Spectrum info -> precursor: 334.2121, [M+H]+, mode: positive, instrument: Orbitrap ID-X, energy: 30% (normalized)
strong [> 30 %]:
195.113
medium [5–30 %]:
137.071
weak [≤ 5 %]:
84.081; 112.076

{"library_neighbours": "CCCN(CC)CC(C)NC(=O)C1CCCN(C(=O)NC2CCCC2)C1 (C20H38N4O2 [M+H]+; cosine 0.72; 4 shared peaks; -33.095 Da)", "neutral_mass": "333.2052", "candidate_formulas": "C18H27N3O3 (-1.3 ppm), C11H24FN9O2 (+3.4 ppm), C18H30ClF2N (+4.0 ppm); 9 CHNOPSFCl formulas within 5 ppm", "formula": "C18H27N3O3", "smiles": "COCC(C)NC(=O)C1CCCN(C(=O)Nc2cccc(C)c2)C1"}
